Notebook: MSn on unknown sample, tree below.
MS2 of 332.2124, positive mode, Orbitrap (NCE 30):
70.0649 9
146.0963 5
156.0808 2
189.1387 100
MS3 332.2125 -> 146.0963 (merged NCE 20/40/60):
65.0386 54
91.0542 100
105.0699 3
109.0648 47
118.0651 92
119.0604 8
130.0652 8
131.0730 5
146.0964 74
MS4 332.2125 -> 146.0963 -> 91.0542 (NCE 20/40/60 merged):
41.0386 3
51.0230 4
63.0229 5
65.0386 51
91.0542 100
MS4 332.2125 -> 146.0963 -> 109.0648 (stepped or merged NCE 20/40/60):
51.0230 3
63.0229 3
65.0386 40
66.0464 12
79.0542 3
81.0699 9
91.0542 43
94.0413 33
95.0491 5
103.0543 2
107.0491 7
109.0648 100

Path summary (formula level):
C22H26N3+ -(C12H14N2)-> C10H12N+ -(C3H5N)-> C7H7+
Adduct: [M+H]+
Formula: C22H25N3
Class: Diazinanes / Piperazines
Smiles: C1CN(c2cccc(C)c2)CCN1CCc1ccc2ccccc2n1
Name: Centhaquine
